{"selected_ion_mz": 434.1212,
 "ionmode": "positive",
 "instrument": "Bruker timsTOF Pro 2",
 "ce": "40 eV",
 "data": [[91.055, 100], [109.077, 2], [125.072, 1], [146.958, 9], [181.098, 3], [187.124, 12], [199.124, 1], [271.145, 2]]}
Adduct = [M+H]+
Precursor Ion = C20H24N3O4S2+
Fragments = 187.124 C12H15N2+, 146.958 C4H3O2S2+, 91.055 C7H7+
Diagnostic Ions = 91.055 = benzyl/tropylium
Formula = C20H23N3O4S2
Groups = ester; sulfonamide; benzene ring; thiophene; pyrazole
Smiles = CCOC(=O)C(NS(=O)(=O)c1cccs1)c1c(C)nn(Cc2ccccc2)c1C
